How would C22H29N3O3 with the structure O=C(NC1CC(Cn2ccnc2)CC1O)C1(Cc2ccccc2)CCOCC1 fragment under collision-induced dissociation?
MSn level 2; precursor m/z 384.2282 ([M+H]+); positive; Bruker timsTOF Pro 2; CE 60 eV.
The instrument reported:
91.0552 = 0.97 C7H7+ / 115.0553 = 0.14 C9H7+ / 117.0705 = 0.09 C9H9+ / 128.0628 = 0.21 C10H8+ / 129.0706 = 1.00 C10H9+ / 131.0864 = 0.26 C10H11+ / 142.0787 = 0.18 C11H10+ / 157.1021 = 0.16 C12H13+
CCS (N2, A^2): 196.2
